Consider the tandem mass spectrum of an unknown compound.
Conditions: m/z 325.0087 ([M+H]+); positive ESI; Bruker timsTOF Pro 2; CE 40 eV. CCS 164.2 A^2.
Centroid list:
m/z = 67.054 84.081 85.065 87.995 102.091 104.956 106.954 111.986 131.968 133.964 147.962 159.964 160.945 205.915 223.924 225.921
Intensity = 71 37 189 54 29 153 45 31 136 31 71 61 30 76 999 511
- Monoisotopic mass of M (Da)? 324.0005
- Give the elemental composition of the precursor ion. C10H14ClN2O4S2+
- Formula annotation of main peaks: 223.924 C5H3ClNO3S2+; 205.915 C5HClNO2S2+; 131.968 C4H3ClNS+; 85.065 C5H9O+; 67.054 C5H7+
- What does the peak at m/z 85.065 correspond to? C5H9O+
- The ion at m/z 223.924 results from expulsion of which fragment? C5H11NO
- So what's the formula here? C10H13ClN2O4S2
- RDBE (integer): 5
- Present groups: amide; sulfonamide; thiophene; aryl chloride
- Which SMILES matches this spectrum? NS(=O)(=O)c1sc(Cl)cc1C(=O)NCC1CCCO1
- Best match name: 5-chloro-N-[(oxolan-2-yl)methyl]-2-sulfamoylthiophene-3-carboxamide
